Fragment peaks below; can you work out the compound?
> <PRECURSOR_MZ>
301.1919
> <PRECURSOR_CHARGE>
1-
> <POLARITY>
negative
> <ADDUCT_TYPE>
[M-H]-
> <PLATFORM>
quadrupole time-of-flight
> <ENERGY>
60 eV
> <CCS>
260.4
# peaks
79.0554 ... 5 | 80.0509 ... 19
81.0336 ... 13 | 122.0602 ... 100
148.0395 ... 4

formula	C18H26N2O2
smiles	Cc1cc(C)c(C(=O)NC2CCC3CCCCC3C2)c(=O)[nH]1
